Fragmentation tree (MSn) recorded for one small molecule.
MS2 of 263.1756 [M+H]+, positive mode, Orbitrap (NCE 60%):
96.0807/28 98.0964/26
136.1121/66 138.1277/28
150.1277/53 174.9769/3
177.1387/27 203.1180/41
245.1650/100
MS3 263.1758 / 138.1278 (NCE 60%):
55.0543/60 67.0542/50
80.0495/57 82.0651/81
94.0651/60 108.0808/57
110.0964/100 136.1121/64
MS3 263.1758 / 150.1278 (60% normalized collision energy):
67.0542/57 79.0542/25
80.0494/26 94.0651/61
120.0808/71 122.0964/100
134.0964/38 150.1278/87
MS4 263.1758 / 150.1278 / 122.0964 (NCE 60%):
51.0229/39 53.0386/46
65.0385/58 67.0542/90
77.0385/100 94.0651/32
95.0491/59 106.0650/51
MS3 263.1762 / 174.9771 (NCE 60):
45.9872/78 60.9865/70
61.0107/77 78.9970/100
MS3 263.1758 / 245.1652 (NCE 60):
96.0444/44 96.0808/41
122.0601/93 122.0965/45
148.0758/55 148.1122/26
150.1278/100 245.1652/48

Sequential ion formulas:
C15H23N2O2+, minus C6H7NO2 gives C9H16N+
C15H23N2O2+, minus C5H7NO2 gives C10H16N+, minus C2H4 gives C8H12N+
C15H23N2O2+, minus H2O gives C15H21N2O+
Formula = C15H22N2O2
Class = Lupin alkaloids / Matrine alkaloids
Smiles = O=C1C=CCC2C3CCC[N+]4([O-])CCCC(CN12)C34
Name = Oxysophocarpine
